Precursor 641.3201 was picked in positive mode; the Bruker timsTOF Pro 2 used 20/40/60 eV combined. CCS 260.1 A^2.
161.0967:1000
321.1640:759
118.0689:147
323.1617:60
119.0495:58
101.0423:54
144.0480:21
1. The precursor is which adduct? [2M+H]+
2. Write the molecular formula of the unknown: C17H24N2O2S
3. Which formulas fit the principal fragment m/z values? 161.0967 C11H13O+; 119.0495 C8H7O+; 118.0689 C5H12NS+
4. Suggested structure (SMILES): CC1(C)CC(NC(=O)NC2CCSCC2)c2ccccc2O1
